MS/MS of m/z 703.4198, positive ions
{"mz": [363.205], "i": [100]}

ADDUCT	[2M+Na]+
FORMULA	C21H28N2O2
PRECURSOR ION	C42H56N4NaO4+
FRAGMENTS	363.205 C21H28N2NaO2+
INSTRUMENT	Bruker timsTOF Pro 2
COLLISION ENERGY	40 eV
CCS	266.7
